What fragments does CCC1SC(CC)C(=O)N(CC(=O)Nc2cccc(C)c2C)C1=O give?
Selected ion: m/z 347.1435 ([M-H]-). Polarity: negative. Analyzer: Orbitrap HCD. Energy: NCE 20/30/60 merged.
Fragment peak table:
# above 30% of base peak
152.070, 166.086, 313.154
# 5-30%
41.998, 137.047, 143.052, 203.081, 277.100
